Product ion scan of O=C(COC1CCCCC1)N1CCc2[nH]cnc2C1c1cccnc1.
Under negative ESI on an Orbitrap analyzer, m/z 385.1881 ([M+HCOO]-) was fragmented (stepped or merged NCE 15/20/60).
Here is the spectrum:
s [30-100%]: [339.182]
m [5-30%]: [74.024,168.056,170.072,156.102,143.061]
w [0-5%]: [199.098,107.048]
